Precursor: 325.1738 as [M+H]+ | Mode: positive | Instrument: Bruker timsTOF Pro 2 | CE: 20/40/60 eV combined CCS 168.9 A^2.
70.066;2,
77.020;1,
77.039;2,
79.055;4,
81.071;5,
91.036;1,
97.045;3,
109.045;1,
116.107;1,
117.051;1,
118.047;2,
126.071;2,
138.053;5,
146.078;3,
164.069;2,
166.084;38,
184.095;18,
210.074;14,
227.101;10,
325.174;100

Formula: C14H23F3N2O3
Fragments: 227.101 C8H14F3N2O2+, 210.074 C8H11F3NO2+, 184.095 C7H13F3NO+, 166.084 C7H11F3N+, 138.053 C5H7F3N+
Groups: alcohol, urea, piperidine, trifluoromethyl
Smiles: C(=O)(NC1CCOC1CC)N1CCC(C(F)(F)F)C(CO)C1
